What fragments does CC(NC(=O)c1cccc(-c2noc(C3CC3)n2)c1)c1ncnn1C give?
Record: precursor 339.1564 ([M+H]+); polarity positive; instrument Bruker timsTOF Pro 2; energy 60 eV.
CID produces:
    (213.0681, 34.4)
    (146.0241, 16.2)
    (145.0401, 20.7)
    (117.0451, 24.3)
    (110.0718, 100.0)
    (90.0346, 22.3)
    (84.0558, 51.7)
    (69.0338, 79.6)
CCS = 191.3
